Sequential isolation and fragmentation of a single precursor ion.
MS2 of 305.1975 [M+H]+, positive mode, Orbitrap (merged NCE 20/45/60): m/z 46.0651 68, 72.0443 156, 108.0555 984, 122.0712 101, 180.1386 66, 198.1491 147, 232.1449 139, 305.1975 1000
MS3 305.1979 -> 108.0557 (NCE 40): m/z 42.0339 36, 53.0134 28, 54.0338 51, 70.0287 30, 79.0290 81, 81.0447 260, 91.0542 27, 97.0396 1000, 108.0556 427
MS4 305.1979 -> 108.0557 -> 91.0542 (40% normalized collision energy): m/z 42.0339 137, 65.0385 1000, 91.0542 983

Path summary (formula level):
C16H25N4O2+ -(C11H19NO2)-> C5H6N3+
What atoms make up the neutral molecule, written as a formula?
C16H24N4O2
Proposed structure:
CN(C)C(=O)C1CCC(C2CCN(c3ncccn3)CC2)O1
